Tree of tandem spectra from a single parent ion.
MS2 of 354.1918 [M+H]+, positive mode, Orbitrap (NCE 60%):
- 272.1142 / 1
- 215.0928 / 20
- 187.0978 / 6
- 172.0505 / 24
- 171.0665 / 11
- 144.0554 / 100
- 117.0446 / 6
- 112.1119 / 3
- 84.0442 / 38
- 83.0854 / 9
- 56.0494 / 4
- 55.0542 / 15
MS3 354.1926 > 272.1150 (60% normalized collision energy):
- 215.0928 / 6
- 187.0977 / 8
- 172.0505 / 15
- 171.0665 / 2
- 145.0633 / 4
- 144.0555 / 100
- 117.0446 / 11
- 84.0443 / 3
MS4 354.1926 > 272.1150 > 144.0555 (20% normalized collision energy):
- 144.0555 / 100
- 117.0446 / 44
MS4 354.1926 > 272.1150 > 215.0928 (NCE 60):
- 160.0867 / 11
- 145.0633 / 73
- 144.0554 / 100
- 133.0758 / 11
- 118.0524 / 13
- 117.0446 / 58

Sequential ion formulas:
C19H24N5O2+ -(C6H10)-> C13H14N5O2+ -(C5H8N2O2)-> C8H6N3+
C19H24N5O2+ -(C6H10)-> C13H14N5O2+ -(C2H3NO)-> C11H11N4O+
Which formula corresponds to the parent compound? C19H23N5O2
Structure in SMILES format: O=C(NC1CCN(C2CCCCC2)C1=O)c1ccnc(-c2ncc[nH]2)c1
